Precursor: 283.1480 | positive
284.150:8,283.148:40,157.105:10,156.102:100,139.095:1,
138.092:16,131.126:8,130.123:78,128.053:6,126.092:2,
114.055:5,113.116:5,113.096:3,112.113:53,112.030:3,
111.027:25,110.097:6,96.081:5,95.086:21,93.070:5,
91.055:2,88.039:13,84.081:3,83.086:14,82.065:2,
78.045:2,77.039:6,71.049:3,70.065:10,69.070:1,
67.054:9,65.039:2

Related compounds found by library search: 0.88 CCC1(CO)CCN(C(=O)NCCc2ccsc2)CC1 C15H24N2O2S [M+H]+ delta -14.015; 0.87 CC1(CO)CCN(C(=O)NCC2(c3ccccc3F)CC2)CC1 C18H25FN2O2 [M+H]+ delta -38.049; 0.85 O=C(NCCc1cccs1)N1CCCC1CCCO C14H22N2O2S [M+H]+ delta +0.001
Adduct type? [M+H]+
Molecular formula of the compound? C14H22N2O2S
Determine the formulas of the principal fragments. 156.102 C8H14NO2+; 130.123 C7H16NO+; 112.113 C7H14N+; 111.027 C6H7S+; 95.086 C7H11+
Predicted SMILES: O=C(NCCc1ccsc1)N1CCCC(CO)CC1
Instrument: Bruker timsTOF Pro 2
Collision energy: 20/40/60 eV combined
Collision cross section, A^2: 162.5
